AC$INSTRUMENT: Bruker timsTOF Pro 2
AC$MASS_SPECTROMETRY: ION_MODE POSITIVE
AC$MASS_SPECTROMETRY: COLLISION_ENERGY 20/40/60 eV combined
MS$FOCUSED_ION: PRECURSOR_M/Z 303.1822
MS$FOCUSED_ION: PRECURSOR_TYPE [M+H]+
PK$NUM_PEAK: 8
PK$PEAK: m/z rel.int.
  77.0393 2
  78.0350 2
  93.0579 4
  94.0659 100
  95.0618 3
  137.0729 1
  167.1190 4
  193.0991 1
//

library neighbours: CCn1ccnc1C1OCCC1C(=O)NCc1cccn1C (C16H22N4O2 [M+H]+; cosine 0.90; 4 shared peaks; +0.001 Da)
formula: C16H22N4O2
fragments: 167.1190 C9H15N2O+; 94.0659 C6H8N+; 93.0579 C6H7N+
smiles: Cn1cc(C2OCCCC2C(=O)NCc2cccn2C)cn1
